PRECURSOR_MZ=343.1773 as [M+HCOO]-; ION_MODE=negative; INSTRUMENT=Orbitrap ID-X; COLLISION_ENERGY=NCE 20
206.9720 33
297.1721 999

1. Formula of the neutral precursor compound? C17H22N4O
2. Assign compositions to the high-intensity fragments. 297.1721 C17H21N4O-
3. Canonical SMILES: O=C(NC1CCN(c2nc3ccccc3[nH]2)CC1)C1CCC1
